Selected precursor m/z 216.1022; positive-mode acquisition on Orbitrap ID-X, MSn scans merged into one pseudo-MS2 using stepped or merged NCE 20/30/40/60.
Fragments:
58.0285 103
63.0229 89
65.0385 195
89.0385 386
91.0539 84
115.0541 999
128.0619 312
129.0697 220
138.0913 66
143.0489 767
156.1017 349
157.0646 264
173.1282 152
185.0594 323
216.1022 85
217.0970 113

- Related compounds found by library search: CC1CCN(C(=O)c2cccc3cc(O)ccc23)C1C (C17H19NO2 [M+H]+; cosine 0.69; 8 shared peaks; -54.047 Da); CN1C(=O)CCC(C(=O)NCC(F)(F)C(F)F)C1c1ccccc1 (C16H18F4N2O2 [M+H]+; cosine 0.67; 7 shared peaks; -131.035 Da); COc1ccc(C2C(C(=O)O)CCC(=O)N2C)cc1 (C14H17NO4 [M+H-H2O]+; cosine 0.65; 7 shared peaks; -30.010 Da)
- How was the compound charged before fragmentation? [M+H-H2O]+
- Formula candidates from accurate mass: C13H15NO3 (+1.3 ppm), C6H15N7OS (-1.7 ppm), C10H16FNO4 (-3.6 ppm), C8H16ClN5O (+4.9 ppm); 5 CHNOPSFCl formulas within 5 ppm
- Formula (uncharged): C13H15NO3
- What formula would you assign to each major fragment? 185.0594 C12H9O2+, 157.0646 C11H9O+, 143.0489 C10H7O+, 129.0697 C10H9+, 128.0619 C10H8+, 115.0541 C9H7+, 89.0385 C7H5+, 58.0285 C2H4NO+
- Anything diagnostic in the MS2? 91.0539 = benzyl/tropylium
- How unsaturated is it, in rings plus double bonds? 7
- What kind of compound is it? Organoheterocyclic compounds / Piperidines
- Which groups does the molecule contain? carboxylic acid, lactam, benzene ring
- Predicted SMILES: CN1C(=O)CCC(C(=O)O)C1c1ccccc1
